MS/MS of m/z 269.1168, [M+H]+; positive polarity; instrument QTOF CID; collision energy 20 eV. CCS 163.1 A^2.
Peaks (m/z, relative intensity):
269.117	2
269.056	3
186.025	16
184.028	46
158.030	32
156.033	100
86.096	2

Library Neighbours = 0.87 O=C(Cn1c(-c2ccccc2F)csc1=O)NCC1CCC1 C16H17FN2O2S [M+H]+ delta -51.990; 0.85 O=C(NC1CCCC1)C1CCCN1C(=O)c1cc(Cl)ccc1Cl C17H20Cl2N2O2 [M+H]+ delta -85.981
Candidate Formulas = C9H20N2O5S (+0.9 ppm), C17H16O3 (-1.6 ppm), C12H17ClN4O (+1.6 ppm), C14H17FO4 (-5.8 ppm), C10H21FN2OS2 (+5.9 ppm); 23 CHNOPSFCl formulas within 10 ppm
Formula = C12H17ClN4O
Fragments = 184.028 C7H7ClN3O+, 156.033 C6H7ClN3+
Smiles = CC(Nc1ncc(Cl)cn1)C(=O)NC1CCCC1
Name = 2-[(5-chloropyrimidin-2-yl)amino]-N-cyclopentylpropanamide
